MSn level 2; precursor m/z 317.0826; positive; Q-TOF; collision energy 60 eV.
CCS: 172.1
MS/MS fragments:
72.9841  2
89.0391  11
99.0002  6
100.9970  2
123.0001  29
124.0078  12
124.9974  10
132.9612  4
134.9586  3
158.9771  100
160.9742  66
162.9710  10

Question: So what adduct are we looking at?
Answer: [M+H]+
Question: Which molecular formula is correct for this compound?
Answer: C14H18Cl2N2O2
Question: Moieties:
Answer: urea; benzene ring; aryl chloride
Question: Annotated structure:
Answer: CN(Cc1cc(Cl)cc(Cl)c1)C(=O)NCC1CCOC1
